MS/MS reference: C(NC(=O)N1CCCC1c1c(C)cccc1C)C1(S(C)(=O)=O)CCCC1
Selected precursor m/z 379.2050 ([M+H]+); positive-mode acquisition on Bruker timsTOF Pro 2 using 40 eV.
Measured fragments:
70.066(41)
98.097(17)
105.071(15)
119.086(40)
131.086(14)
133.065(75)
144.094(17)
159.117(100)
174.128(20)
178.090(8)
185.097(26)
202.123(21)
Ion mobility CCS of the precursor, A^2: 182.0
